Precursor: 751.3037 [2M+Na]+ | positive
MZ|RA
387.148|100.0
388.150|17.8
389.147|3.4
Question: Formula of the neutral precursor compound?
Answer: C17H24N4O3S
Question: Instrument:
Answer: Bruker timsTOF Pro 2
Question: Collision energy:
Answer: 60 eV
Question: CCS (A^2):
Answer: 274.6
